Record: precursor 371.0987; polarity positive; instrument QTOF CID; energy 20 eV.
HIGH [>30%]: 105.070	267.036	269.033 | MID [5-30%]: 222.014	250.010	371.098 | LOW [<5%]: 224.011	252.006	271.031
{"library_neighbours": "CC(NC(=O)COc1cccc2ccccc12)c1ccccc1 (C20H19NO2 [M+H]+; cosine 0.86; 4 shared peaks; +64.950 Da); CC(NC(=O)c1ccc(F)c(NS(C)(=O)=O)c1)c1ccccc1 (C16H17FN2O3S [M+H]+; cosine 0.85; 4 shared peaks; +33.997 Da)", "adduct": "[M+H]+", "neutral_mass": "370.0907", "formula": "C20H19ClN2OS", "fragments": "267.036 C12H12ClN2OS+, 250.010 C12H9ClNOS+, 222.014 C11H9ClNS+, 105.070 C8H9+", "smiles": "C(=O)(Cc1csc(Cc2cccc(Cl)c2)n1)NC(C)c1ccccc1"}
